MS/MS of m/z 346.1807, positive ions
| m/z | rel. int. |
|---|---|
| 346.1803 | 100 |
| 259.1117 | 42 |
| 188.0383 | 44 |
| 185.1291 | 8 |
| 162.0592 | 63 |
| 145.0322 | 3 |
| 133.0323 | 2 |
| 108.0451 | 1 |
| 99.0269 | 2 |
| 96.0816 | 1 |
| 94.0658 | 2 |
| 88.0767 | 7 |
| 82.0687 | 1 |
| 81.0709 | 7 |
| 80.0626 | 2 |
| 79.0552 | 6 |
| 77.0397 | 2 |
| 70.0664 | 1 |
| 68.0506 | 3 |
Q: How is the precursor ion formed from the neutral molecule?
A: [M+H]+
Q: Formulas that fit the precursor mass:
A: C15H27N3O4S (+3.5 ppm), C18H24ClN5 (+4.1 ppm), C16H20FN7O (+6.0 ppm); 46 CHNOPSFCl formulas within 10 ppm
Q: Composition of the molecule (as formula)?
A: C15H27N3O4S
Q: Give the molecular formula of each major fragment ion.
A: 259.1117 C11H19N2O3S+, 188.0383 C7H10NO3S+, 185.1291 C9H17N2O2+, 162.0592 C6H12NO2S+, 88.0767 C4H10NO+, 81.0709 C6H9+, 79.0552 C6H7+, 68.0506 C4H6N+
Q: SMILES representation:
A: CC(C)(CNC(=O)N1CC2CCS(=O)(=O)C2C1)N1CCOCC1
Q: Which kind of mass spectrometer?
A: Bruker timsTOF Pro 2
Q: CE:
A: 20/40/60 eV combined
